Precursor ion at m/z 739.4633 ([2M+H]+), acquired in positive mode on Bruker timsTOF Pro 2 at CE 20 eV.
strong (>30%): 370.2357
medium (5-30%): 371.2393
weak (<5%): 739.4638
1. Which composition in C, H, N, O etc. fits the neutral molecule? C19H27N7O
2. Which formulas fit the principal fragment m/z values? 370.2357 C19H28N7O+
